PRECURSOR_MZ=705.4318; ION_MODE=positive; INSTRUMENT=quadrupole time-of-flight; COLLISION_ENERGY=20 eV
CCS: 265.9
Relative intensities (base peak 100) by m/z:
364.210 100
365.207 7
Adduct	[2M+Na]+
Neutral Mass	341.2216
Formula	C19H27N5O
